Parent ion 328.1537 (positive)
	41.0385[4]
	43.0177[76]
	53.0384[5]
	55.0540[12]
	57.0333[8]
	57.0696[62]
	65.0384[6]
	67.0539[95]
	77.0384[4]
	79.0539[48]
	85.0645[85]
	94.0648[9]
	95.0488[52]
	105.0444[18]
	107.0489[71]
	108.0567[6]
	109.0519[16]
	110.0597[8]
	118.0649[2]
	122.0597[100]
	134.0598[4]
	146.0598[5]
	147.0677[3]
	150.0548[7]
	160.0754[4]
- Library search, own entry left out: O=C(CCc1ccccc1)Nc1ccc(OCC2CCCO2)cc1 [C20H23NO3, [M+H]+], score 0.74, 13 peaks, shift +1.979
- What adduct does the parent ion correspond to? [M+H]+
- Formula: C19H21NO4
- Assigned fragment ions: 122.0597 C7H8NO+; 107.0489 C7H7O+; 95.0488 C6H7O+; 85.0645 C5H9O+; 79.0539 C6H7+; 67.0539 C5H7+; 57.0696 C4H9+; 43.0177 C2H3O+
- Peaks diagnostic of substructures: 57.0696 = butyl cation
- Groups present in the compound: amide, benzene ring
- Top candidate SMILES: c1ccc(OCC(=O)Nc2cccc(OCC3CCCO3)c2)cc1
- MS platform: Orbitrap ID-X
- Collision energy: 60% (normalized)
